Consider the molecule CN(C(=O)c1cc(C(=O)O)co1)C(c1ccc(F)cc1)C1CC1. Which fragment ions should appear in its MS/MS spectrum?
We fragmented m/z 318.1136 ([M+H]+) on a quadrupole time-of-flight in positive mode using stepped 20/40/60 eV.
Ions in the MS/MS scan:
83.030   9 | 92.997   2 | 109.044   75 | 127.057   5 | 133.047   10 | 134.057   13 | 139.003   34 | 147.061   6 | 149.077   100 | 150.074   5 | 150.084   5 | 170.041   4 | 182.046   9 | 212.060   3 | 318.112   10
Collision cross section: 166.5
